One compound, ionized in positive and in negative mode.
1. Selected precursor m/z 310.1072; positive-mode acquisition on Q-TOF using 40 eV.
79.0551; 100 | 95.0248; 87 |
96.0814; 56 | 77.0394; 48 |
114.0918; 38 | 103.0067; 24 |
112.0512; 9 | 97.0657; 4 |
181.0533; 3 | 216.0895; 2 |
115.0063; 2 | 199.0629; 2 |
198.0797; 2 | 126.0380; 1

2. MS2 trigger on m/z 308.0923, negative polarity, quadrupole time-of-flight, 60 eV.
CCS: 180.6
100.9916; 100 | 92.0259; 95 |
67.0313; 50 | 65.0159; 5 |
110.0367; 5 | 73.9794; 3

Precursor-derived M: 309.0999 from 310.1072 as [M+H]+, 309.0996 from 308.0923 as [M-H]-.
- Which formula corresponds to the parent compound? C13H16ClN5O2
- Note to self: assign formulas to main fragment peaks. from the [M-H]- precursor, 110.0367 C4H4N3O-; 100.9916 C3H2ClN2-; 92.0259 C4H2N3-; 67.0313 C3H3N2-
- Deduced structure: O=C(NC1CC(Cn2cc(Cl)cn2)CC1O)c1cn[nH]c1
